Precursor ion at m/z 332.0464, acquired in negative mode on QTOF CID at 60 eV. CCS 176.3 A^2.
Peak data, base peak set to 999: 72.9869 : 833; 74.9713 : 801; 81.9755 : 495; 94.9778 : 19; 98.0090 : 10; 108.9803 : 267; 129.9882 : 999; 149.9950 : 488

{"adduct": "[M-H]-", "neutral_mass": "333.0530", "precursor_ion": "C11H12F2N5OS2-", "fragments": "149.9950 C3H2F2N3S-, 129.9882 C3HFN3S-, 81.9755 C3NS-", "formula": "C11H13F2N5OS2", "rdbe": "7", "groups": "urea; thiazole", "smiles": "Cc1cnc(C(C)(C)NC(=O)Nc2nnc(C(F)F)s2)s1", "name": "1-[5-(difluoromethyl)-1,3,4-thiadiazol-2-yl]-3-[2-(5-methyl-1,3-thiazol-2-yl)propan-2-yl]urea"}
